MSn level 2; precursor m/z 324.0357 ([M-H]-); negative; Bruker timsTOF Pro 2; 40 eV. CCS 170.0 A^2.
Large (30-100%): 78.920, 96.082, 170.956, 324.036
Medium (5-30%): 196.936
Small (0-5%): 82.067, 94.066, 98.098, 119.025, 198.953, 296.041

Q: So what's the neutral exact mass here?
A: 325.0426
Q: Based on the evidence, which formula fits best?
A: C13H16BrN3O2
Q: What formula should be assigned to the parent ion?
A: C13H15BrN3O2-
Q: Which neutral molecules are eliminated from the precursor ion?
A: CO (carbon monoxide) to 296.041
Q: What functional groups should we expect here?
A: amide, pyridine, pyrrolidine, aryl bromide
Q: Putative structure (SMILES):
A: C1CC(C)N(C(=O)C(=O)Nc2cncc(Br)c2)C1C
